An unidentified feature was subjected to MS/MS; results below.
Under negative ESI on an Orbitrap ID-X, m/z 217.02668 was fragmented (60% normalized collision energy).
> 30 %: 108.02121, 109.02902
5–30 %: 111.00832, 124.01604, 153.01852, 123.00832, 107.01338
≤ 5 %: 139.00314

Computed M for [M+Cl]-: 217.02668 - 34.9694 = 182.0573
At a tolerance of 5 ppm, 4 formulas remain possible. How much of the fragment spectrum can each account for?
C7H12F2OS -2.3 ppm, 17%
C9H10O4 -3.5 ppm, 100%
C10H11FS +4.0 ppm, 0%
Flag: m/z 108.02121 has no C7H12F2OS-derived formula; C9H10O4 gives C6H4O2-.
C9H10O4 was retained as the molecular formula: -3.5 ppm, RDBE 5, best fragment agreement.
Explaining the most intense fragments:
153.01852 C7H5O4-, loss of C2H5Cl
124.01604 C6H4O3-, loss of C3H6ClO
123.00832 C6H3O3-, loss of C3H7ClO
109.02902 C6H5O2-, loss of C3H5ClO2
108.02121 C6H4O2-, loss of C3H6ClO2
107.01338 C6H3O2-, loss of C3H7ClO2
Hit: Ethyl 3,4-dihydroxybenzoate, C9H10O4, CCOC(=O)c1ccc(O)c(O)c1
